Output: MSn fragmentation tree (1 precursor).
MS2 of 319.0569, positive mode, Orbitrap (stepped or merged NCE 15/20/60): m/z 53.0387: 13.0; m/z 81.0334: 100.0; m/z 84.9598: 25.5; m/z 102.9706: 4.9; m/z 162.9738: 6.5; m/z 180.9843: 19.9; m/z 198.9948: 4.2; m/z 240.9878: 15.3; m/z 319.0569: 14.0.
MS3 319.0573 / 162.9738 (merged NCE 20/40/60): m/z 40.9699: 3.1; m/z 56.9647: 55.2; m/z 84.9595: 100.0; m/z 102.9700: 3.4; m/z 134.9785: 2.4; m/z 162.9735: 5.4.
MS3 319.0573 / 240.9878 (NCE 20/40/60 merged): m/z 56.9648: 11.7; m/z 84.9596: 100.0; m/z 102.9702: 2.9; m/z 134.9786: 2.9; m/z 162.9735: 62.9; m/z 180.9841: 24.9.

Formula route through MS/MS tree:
C15H15N2O2S2+, minus C3H10O2 gives C12H5N2S2+
Question: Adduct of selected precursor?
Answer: [M+H]+
Question: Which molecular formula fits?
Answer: C15H14N2O2S2
Question: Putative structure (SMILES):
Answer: n1(Cc2ccco2)c(SC)nc2sc3c(c2c1=O)CCC3
